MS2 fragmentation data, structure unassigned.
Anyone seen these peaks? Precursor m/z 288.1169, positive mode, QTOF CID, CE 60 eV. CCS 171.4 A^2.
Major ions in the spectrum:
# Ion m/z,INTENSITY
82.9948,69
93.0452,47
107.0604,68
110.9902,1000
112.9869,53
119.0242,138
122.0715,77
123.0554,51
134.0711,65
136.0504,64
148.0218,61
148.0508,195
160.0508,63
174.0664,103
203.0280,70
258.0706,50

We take [M+H]+, so the intact neutral weighs 288.1169 - 1.0073 = 287.1096 Da.
Q: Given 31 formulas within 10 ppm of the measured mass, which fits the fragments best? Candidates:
C7H19ClFN7S +0.4 ppm, 83%
C15H17N3OS +1.4 ppm, 98%
C12H18FN3O2S -2.6 ppm, 90%
Fragments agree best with C15H17N3OS, which has 9 rings plus double bonds and a +1.4 ppm error.
Reading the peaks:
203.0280 C10H7N2OS+, loss of piperidine (C5H11N)
174.0664 C9H8N3O+, loss of C6H10S
148.0508 C7H6N3O+, loss of C8H12S
134.0711 C7H8N3+, loss of C8H10OS
122.0715 C6H8N3+, loss of C9H10OS
119.0242 C6H3N2O+, loss of C9H15NS
110.9902 C5H3OS+, loss of C10H15N3
107.0604 C6H7N2+, loss of C9H11NOS
82.9948 C4H3S+, loss of C11H15N3O
Possible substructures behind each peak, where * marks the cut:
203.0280 *c1ccc(NC(=O)c2cccs2)cn1
119.0242 *C(=O)Nc1ccc(*)nc1
110.9902 *C(=O)c1cccs1
82.9948 *c1cccs1
ID: O=C(Nc1ccc(N2CCCCC2)nc1)c1cccs1  FORMULA: C15H17N3OS
